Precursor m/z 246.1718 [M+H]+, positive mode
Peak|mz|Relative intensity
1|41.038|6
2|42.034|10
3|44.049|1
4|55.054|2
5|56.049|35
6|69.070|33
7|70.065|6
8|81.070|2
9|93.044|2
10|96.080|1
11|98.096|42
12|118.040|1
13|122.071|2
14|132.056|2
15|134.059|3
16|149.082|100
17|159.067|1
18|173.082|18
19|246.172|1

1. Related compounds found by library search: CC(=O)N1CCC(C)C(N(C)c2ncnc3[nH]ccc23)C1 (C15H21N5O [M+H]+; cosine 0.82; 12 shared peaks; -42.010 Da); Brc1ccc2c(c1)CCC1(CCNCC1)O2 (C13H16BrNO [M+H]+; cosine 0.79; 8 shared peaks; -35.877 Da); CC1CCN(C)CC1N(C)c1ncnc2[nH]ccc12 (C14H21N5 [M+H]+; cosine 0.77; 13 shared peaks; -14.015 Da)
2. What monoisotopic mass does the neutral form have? 245.1640
3. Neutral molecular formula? C13H19N5
4. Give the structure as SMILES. CC1CCNCC1N(C)c1ncnc2[nH]ccc12
5. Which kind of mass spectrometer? Orbitrap ID-X
6. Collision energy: NCE 60%
